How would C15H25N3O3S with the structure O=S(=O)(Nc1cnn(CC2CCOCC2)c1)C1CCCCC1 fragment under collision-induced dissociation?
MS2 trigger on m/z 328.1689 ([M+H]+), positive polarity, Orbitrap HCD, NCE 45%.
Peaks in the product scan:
(55.0539, 11) C4H7+ / (57.0332, 10) C3H5O+ / (69.0695, 25) C5H9+ / (81.0695, 21) C6H9+ / (97.0644, 35) C6H9O+ / (99.0800, 100) C6H11O+ / (182.1287, 33) C9H16N3O+.
